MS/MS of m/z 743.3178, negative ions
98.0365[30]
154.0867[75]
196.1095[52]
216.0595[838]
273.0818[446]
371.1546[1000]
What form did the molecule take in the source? [2M-H]-. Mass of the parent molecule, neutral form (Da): 372.1620. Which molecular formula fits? C19H24N4O2S. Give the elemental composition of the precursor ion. C38H47N8O4S2-. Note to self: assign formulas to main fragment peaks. 371.1546 C19H23N4O2S-, 273.0818 C13H13N4OS-, 154.0867 C8H12NO2-. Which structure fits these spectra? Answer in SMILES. CC(C)CCC(=O)NCC(=O)Nc1nnc(C2(c3ccccc3)CC2)s1. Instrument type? Bruker timsTOF Pro 2. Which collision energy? 60 eV. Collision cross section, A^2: 279.4.
